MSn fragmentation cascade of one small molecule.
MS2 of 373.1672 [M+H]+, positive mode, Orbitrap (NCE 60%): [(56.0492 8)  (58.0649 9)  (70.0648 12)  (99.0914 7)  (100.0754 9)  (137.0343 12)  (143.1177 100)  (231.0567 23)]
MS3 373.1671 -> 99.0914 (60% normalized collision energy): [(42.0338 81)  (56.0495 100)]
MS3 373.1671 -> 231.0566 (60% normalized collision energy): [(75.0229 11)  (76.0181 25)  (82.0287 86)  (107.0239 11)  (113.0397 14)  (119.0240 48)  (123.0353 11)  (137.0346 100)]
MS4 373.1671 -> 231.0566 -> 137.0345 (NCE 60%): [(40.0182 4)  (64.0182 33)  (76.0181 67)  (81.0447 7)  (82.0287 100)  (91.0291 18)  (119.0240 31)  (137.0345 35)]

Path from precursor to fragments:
C19H22FN4O3+ -(C14H11FN2O3)-> C5H11N2+
C19H22FN4O3+ -(C7H14N2O)-> C12H8FN2O2+ -(C6H3F)-> C6H5N2O2+
1. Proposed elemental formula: C19H21FN4O3
2. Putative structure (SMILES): O=C(Nc1ccc(Oc2ccc(F)cc2)nc1)N1CCN2CCOCC2C1
